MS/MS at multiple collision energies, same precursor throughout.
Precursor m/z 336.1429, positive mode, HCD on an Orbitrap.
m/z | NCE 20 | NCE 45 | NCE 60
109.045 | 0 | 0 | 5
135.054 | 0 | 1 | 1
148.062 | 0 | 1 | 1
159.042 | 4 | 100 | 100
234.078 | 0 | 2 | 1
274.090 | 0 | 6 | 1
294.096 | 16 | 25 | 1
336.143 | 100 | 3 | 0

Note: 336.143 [C16H17F3N5+] is the top peak at low CE, replaced by 159.042 [C8H6F3+] once the energy is high.
1. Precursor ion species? [M+H]+
2. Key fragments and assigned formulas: 294.096 C13H11F3N5+; 159.042 C8H6F3+
3. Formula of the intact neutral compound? C16H16F3N5
4. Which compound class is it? Purines and purine derivatives
5. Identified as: Longdaysin
6. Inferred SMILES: c12ncn(C(C)C)c1ncnc2NCc1cccc(C(F)(F)F)c1
